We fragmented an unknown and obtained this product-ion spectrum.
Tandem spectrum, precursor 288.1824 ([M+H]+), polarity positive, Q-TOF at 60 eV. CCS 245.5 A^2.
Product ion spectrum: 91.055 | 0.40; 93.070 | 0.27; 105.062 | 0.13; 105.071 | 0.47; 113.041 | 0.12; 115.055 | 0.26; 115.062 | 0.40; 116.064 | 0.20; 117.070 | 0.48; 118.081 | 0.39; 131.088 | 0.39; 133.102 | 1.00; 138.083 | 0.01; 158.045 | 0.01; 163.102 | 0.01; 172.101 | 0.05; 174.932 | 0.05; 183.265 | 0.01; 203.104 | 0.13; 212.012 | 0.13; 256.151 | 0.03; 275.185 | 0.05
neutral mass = 287.1746
precursor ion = C15H22N5O+
fragments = 133.102 C10H13+, 131.088 C10H11+, 117.070 C9H9+, 116.064 C9H8+, 115.055 C9H7+, 105.071 C8H9+, 93.070 C7H9+, 91.055 C7H7+
diagnostic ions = 91.055 = benzyl/tropylium
formula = C15H21N5O
rdbe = 8
groups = urea, benzene ring
smiles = Cc1cccc(C(C)NC(=O)N(C)Cc2nnc[nH]2)c1C
